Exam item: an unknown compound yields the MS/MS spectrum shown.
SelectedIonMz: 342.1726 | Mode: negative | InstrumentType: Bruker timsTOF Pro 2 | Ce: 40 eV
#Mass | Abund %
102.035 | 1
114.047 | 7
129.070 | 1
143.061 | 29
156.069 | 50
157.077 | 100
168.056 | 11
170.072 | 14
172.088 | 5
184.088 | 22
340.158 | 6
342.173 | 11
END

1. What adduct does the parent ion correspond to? [M-H]-
2. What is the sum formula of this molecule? C21H21N5
3. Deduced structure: Cn1cc(CNCc2cc(-c3ccccc3)[nH]n2)c(-c2ccccc2)n1
4. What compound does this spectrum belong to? [(1-methyl-3-phenyl-1H-pyrazol-4-yl)methyl][(5-phenyl-1H-pyrazol-3-yl)methyl]amine
